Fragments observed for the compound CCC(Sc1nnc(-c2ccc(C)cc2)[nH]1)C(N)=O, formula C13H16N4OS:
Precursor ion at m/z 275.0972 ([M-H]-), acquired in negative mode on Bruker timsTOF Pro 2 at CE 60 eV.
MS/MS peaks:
116.0488,0.102 | 116.0541,0.164 | 130.0664,0.319 | 131.0603,0.171 | 158.0722,1.000 | 158.0760,0.171 |
161.0305,0.175 | 173.0819,0.108 | 173.0857,0.133 | 190.0425,0.158 | 190.0466,0.076 | 191.0414,0.097
Collision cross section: 167.4
